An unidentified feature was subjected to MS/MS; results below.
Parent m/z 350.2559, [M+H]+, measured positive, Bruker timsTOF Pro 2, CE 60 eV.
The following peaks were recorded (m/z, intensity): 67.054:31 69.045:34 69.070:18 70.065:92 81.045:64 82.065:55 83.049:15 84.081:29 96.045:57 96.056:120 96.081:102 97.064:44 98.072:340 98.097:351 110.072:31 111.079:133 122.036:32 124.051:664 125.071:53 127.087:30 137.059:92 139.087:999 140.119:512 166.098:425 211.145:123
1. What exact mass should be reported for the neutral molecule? 349.2478
2. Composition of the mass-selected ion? C18H32N5O2+
3. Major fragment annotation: 166.098 C8H12N3O+; 140.119 C7H14N3+; 139.087 C7H11N2O+; 124.051 C5H6N3O+; 98.097 C6H12N+
4. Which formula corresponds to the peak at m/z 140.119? C7H14N3+
5. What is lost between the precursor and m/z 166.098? C10H20N2O
6. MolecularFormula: C18H31N5O2
7. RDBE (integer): 6
8. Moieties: tertiary amine; urea; piperidine; pyrazole
9. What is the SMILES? CCCc1cc(NC(=O)NC2CCN(CC3CCOC3)CC2)n(C)n1
